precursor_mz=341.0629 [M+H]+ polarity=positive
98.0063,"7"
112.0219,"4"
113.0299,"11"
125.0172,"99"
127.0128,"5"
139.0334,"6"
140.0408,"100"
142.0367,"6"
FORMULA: C14H16N2O4S2
PRECURSOR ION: C14H17N2O4S2+
SMILES: COc1ccc(S(=O)(=O)Nc2ccc(SC)nc2)cc1OC
NAME: 3,4-dimethoxy-N-[6-(methylsulfanyl)pyridin-3-yl]benzene-1-sulfonamide
INSTRUMENT: Bruker timsTOF Pro 2
COLLISION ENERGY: 40 eV
CCS: 182.8
